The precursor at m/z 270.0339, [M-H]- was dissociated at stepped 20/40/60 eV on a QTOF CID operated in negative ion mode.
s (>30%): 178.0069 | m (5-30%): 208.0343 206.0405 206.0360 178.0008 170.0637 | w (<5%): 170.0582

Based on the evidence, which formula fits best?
C12H11ClFNO3
Q: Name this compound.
(2R)-1-(5-chloro-2-fluorobenzoyl)pyrrolidine-2-carboxylic acid
Report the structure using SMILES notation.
O=C(O)C1CCCN1C(=O)c1cc(Cl)ccc1F
